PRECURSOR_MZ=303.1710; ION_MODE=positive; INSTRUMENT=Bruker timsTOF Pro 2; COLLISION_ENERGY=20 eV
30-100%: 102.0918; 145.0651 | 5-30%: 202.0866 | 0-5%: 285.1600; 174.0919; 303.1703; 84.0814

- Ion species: [M+H]+
- Molecular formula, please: C17H22N2O3
- Name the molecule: N-{2-[3-(hydroxymethyl)pyrrolidin-1-yl]-2-oxoethyl}-2,3-dihydro-1H-indene-5-carboxamide
- Structure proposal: O=C(NCC(=O)N1CCC(CO)C1)c1ccc2c(c1)CCC2
